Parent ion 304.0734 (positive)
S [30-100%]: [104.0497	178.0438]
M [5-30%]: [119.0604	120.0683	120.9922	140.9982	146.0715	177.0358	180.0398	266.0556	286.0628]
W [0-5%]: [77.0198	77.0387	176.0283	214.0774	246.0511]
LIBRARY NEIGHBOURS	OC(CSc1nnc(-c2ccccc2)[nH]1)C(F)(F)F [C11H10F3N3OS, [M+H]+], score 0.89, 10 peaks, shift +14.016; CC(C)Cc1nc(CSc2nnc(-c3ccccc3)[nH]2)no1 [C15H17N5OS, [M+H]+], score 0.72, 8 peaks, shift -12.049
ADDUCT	[M+H]+
NEUTRAL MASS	303.0653
FORMULA	C12H12F3N3OS
FRAGMENTS	286.0628 C12H11F3N3S+, 266.0556 C12H10F2N3S+, 180.0398 C5H8F2N3S+, 178.0438 C8H8N3S+, 146.0715 C8H8N3+, 140.9982 C4H4F3S+, 120.9922 C4H3F2S+, 77.0387 C6H5+
GROUPS	alcohol; thioether; benzene ring; trifluoromethyl
SMILES	FC(F)(F)CC(O)CSc1nnc(-c2ccccc2)[nH]1
INSTRUMENT	Bruker timsTOF Pro 2
COLLISION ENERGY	40 eV
CCS	164.5
